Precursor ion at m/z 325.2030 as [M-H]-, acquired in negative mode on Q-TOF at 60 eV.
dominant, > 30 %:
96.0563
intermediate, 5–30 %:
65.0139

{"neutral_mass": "326.2107", "candidate_formulas": "C19H26N4O (-1.2 ppm), C16H32F2O2S (+3.6 ppm), C18H31ClN2O (-6.8 ppm); 20 CHNOPSFCl formulas within 10 ppm", "formula": "C19H26N4O", "precursor_ion": "C19H25N4O-", "fragments": "96.0563 C4H6N3-", "smiles": "Cc1cc(NC(=O)NCC2(c3ccccc3)CC2)n(C(C)(C)C)n1"}
